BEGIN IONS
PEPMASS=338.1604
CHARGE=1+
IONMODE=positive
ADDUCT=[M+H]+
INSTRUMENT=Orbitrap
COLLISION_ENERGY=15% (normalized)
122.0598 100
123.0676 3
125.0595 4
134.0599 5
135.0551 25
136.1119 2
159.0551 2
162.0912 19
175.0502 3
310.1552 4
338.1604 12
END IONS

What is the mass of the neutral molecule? 337.1539. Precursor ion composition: C18H20N5O2+. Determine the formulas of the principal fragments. 162.0912 C10H12NO+, 134.0599 C8H8NO+. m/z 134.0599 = C8H8NO+. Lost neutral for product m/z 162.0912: C8H8N4O. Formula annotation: C18H19N5O2. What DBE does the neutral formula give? 12. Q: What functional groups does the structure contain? amide; methoxy; benzene ring. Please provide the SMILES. CCN(C(=O)c1nnn(-c2ccc(OC)cc2)n1)c1ccccc1C.
